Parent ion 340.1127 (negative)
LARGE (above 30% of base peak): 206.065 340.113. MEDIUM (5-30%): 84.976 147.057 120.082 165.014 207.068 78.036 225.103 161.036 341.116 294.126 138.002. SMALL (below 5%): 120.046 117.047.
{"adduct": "[M-H]-", "candidate_formulas": "C18H19N3O2S (+0.5 ppm), C13H20ClN7S (+3.0 ppm), C15H18ClF2N5 (-5.6 ppm), C14H25ClFNO3S (-8.2 ppm); 61 CHNOPSFCl formulas within 10 ppm", "formula": "C18H19N3O2S", "smiles": "Cc1cccc(NC(=O)C2CSCN2C(=O)c2ccncc2)c1C", "instrument": "Bruker timsTOF Pro 2", "collision_energy": "20/40/60 eV combined", "ccs": "181.4"}
